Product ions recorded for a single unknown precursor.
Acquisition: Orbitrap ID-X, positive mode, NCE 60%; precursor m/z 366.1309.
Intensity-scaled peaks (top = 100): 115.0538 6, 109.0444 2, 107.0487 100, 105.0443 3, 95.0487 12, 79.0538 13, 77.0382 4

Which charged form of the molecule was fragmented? [M+H]+
State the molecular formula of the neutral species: C19H18F3NO3
Propose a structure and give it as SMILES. CN(Cc1cccc(O)c1)C(=O)C1CC1c1ccccc1OC(F)(F)F
